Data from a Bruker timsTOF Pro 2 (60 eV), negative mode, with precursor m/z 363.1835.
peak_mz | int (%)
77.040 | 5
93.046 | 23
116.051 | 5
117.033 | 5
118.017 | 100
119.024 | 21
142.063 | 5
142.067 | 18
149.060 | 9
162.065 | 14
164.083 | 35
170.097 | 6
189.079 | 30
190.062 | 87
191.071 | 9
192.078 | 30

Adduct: [M-H]-
Formula: C21H24N4O2
Smiles: CN(C)C(=O)c1cc(NC(=O)N2CC3(CCC3)C2c2ccccc2)ccn1
